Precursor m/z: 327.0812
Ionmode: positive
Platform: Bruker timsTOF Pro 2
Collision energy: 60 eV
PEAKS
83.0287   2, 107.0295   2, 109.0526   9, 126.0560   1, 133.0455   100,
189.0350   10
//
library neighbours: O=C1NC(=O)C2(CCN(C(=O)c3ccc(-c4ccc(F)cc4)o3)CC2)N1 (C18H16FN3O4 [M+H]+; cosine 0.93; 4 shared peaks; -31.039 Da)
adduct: [M+H]+
formula: C14H15FN2O4S
groups: amide; sulfonamide; benzene ring; furan; aryl fluoride
smiles: NS(=O)(=O)CCCNC(=O)c1ccc(-c2ccccc2F)o1
name: 5-(2-fluorophenyl)-N-(3-sulfamoylpropyl)furan-2-carboxamide
